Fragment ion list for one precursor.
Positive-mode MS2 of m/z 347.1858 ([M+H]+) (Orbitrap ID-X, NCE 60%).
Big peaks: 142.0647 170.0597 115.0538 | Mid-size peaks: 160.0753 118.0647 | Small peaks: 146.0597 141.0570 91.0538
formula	C21H22N4O
smiles	O=C(c1ccc(-n2cccc2)cc1)N1C2CCC1CC(n1cccn1)C2
